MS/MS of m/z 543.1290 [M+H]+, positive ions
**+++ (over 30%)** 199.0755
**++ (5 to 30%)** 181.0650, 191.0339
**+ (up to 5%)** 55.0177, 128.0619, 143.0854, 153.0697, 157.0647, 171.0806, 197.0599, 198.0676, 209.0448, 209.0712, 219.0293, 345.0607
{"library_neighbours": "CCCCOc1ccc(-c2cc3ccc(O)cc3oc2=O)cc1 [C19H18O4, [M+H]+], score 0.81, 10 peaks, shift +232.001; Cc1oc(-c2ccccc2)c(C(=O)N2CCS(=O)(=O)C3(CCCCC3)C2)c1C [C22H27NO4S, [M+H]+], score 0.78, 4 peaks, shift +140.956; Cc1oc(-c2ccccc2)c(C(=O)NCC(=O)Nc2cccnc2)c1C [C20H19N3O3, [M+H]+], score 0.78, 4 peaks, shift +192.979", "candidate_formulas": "C30H22O10 (+0.8 ppm), C14H28ClFN6O11S (+1.5 ppm), C14H22F4N6O12 (-2.7 ppm), C14H28ClF5N4O8S (-3.6 ppm), C27H22N6O3S2 (+4.1 ppm); 337 CHNOPSFCl formulas within 5 ppm", "formula": "C30H22O10", "precursor_ion": "C30H23O10+", "fragments": "199.0755 C13H11O2+, 191.0339 C10H7O4+, 181.0650 C13H9O+", "class": "Chalcones and dihydrochalcones", "smiles": "O=C(c1c(O)cc(O)cc1O)C(c1coc2cc(O)cc(O)c2c1=O)C(c1ccc(O)cc1)c1ccc(O)cc1", "name": "Chamaechromone", "reported_from": "Stellera chamaejasme", "instrument": "Orbitrap ID-X", "collision_energy": "merged NCE 15/20/60"}
